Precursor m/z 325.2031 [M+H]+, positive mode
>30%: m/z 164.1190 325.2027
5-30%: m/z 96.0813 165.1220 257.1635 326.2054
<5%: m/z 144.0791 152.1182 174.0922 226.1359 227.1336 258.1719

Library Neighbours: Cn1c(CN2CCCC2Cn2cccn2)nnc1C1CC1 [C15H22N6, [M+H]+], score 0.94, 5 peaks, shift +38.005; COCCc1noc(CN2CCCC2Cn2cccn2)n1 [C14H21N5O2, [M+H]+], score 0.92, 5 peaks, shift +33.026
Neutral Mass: 324.1950
Formula: C19H24N4O
Rdbe: 10
Smiles: O=C(CCN1CCCC1Cn1cccn1)N1CCc2ccccc21
Instrument: Bruker timsTOF Pro 2
Collision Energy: 20 eV
Ccs: 177.1
